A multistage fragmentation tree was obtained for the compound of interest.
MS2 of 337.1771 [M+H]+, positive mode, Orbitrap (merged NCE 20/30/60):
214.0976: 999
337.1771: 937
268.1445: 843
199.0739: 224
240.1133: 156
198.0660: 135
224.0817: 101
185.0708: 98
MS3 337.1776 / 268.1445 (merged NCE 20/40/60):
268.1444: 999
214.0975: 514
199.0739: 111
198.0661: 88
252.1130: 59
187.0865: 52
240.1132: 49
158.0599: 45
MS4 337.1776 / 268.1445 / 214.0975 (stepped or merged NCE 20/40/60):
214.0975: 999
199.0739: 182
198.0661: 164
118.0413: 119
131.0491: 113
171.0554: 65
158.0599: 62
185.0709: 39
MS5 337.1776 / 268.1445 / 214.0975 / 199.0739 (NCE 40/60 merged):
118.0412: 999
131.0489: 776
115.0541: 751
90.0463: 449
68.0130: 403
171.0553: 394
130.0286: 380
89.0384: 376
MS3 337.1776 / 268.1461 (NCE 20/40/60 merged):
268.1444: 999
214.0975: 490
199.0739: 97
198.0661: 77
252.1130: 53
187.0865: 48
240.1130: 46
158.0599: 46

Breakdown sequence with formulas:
C18H21N6O+, minus C2H3N3 gives C16H18N3O+, minus C4H6 gives C12H12N3O+, minus CH3 gives C11H9N3O+
1. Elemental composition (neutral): C18H20N6O
2. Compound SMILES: COc1ccccc1-c1ccc(N2CCC(n3ccnn3)CC2)nn1
